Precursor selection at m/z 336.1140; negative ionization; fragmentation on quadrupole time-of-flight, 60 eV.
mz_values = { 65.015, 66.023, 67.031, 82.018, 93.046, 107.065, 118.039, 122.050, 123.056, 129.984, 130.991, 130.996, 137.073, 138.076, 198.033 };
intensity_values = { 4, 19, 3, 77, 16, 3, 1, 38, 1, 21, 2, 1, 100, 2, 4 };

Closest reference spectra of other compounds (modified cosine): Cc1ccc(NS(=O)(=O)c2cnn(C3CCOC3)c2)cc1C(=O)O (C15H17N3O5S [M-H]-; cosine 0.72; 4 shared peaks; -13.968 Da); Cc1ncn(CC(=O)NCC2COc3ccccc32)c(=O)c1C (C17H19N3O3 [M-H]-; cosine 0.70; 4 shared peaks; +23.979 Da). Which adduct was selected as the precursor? [M-H]-. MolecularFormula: C14H19N5O3S. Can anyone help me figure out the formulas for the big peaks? 137.073 C7H9N2O-, 93.046 C5H5N2-, 66.023 C3H2N2-. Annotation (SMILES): CN(C)c1ncccc1OC1CCN(S(=O)(=O)c2c[nH]cn2)C1.
